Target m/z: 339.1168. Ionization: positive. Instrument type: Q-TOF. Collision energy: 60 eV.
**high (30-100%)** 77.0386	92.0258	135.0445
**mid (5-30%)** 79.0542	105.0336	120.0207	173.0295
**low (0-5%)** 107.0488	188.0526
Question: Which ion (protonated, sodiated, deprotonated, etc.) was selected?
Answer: [M+H]+
Question: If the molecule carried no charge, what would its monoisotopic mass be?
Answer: 338.1089
Question: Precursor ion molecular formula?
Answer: C19H19N2O2S+
Question: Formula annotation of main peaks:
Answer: 135.0445 C8H7O2+; 120.0207 C7H4O2+; 92.0258 C6H4O+; 79.0542 C6H7+; 77.0386 C6H5+
Question: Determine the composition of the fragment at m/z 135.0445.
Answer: C8H7O2+
Question: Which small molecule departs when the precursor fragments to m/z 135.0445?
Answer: C11H12N2S
Question: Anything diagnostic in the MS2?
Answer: 135.0445 = methylenedioxybenzyl or methoxybenzoyl, 105.0336 = benzoyl, 77.0386 = phenyl
Question: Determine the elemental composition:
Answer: C19H18N2O2S
Question: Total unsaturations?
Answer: 12
Question: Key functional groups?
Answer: amide, methoxy, benzene ring, pyrrolidine, thiazole
Question: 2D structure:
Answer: COc1ccccc1C(=O)N1CCCC1c1nc2ccccc2s1
